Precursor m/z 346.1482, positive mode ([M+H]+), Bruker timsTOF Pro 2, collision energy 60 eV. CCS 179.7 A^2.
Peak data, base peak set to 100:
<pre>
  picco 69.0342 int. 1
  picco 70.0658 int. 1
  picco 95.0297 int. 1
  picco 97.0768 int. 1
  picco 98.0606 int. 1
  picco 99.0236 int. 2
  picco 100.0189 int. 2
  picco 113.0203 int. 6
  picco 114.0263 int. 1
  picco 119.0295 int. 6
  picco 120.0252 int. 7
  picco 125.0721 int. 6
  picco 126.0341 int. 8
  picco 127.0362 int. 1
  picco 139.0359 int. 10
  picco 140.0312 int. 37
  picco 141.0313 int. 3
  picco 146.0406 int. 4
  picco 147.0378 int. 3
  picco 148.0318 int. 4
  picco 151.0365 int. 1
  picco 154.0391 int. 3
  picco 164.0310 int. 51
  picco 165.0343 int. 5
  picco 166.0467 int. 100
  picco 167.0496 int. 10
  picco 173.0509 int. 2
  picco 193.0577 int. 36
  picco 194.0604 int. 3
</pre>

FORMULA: C17H17F2N5O
SMILES: N1(Cc2c[nH]nc2-c2c(F)cccc2F)CCC(c2nc(C)no2)C1
NAME: 5-(1-{[3-(2,6-difluorophenyl)-1H-pyrazol-4-yl]methyl}pyrrolidin-3-yl)-3-methyl-1,2,4-oxadiazole
